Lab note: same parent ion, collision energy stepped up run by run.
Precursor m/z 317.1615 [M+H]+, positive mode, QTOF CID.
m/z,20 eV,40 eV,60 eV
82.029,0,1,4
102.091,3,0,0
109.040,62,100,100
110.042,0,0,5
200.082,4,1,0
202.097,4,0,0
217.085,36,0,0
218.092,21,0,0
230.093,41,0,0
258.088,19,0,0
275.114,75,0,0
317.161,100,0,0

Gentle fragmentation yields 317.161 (C16H21N4O3+) as the main ion, while stronger fragmentation makes 109.040 (C5H5N2O+) the main ion.
{"fragments": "275.114 C13H15N4O3+; 258.088 C13H12N3O3+; 230.093 C12H12N3O2+; 218.092 C11H12N3O2+; 109.040 C5H5N2O+", "formula": "C16H20N4O3", "smiles": "CC(C)NC(=O)COc1ccc(NC(=O)c2cnn(C)c2)cc1", "name": "1-methyl-N-(4-{[(propan-2-yl)carbamoyl]methoxy}phenyl)-1H-pyrazole-4-carboxamide"}
